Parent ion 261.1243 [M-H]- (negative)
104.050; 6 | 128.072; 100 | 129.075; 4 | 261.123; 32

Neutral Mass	262.1317
Candidate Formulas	C14H18N2O3 (-0.6 ppm), C8H19N6O2P (+3.3 ppm), C12H23O4P (-6.9 ppm); 13 CHNOPSFCl formulas within 10 ppm
Formula	C14H18N2O3
Precursor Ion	C14H17N2O3-
Name	1-[3-(pyridin-4-yl)propanoyl]piperidine-2-carboxylic acid
Smiles	O=C(O)C1CCCCN1C(=O)CCc1ccncc1
Instrument	Bruker timsTOF Pro 2
Collision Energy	20 eV
Ccs	164.0
